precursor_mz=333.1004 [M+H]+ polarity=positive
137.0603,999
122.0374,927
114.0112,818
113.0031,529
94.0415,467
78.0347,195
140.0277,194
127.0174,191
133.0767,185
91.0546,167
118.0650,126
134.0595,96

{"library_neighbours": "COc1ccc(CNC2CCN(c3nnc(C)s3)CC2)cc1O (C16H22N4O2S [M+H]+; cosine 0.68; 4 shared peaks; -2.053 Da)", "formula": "C17H17ClN2O3", "fragments": "137.0603 C8H9O2+; 133.0767 C8H9N2+; 114.0112 C5H5ClN+; 91.0546 C7H7+; 78.0347 C5H4N+", "rdbe": "10", "smiles": "c1(CN(C(=O)c2ccncc2Cl)C2CC2)ccc(O)c(OC)c1", "instrument": "Bruker timsTOF Pro 2", "collision_energy": "60 eV", "ccs": "174.5"}
